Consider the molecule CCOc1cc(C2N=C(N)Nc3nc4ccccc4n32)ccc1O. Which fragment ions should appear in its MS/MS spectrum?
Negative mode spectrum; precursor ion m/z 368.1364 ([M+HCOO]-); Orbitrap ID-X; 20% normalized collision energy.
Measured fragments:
strong (>30%): 157.0510 322.1297 [C17H16N5O2-]
medium (5-30%): 164.0707
